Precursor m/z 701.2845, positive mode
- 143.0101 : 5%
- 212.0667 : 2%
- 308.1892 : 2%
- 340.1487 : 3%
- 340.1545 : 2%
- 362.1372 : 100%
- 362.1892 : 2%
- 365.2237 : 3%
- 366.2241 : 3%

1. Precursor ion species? [2M+Na]+
2. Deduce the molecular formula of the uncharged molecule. C20H21NO4
3. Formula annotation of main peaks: 362.1372 C20H21NNaO4+, 143.0101 C7H4NaO2+
4. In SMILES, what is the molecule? CCOc1ccccc1C(=O)N1CCCc2c(C(=O)OC)cccc21
5. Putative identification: methyl 1-(2-ethoxybenzoyl)-1,2,3,4-tetrahydroquinoline-5-carboxylate
6. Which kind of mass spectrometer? Bruker timsTOF Pro 2
7. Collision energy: 60 eV
8. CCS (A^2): 271.0
